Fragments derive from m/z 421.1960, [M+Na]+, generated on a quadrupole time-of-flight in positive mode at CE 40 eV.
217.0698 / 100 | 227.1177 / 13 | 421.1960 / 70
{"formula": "C20H26N6O3", "rdbe": "11", "smiles": "n1(CC(=O)N(C)C)cc(NC(=O)N2CCC(NC(=O)c3ccccc3)CC2)cn1"}
